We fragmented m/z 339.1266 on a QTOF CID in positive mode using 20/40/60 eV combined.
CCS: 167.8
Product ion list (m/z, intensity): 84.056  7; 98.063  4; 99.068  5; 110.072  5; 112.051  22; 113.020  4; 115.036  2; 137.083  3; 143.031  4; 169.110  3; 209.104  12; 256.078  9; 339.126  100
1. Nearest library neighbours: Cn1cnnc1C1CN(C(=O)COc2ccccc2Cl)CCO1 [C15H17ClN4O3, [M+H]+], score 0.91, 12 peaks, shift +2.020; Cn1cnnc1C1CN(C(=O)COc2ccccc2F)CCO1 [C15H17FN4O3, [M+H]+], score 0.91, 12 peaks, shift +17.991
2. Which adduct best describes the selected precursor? [M+H]+
3. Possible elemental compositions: C15H16F2N4O3 (+0.8 ppm), C20H19ClN2O (+2.2 ppm), C15H25ClFO3P (-6.1 ppm), C9H19ClN8O4 (-7.3 ppm), C21H22S2 (+9.0 ppm); 73 CHNOPSFCl formulas within 10 ppm
4. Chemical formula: C15H16F2N4O3
5. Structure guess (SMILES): Cn1cnnc1C1CN(C(=O)COc2ccc(F)c(F)c2)CCO1
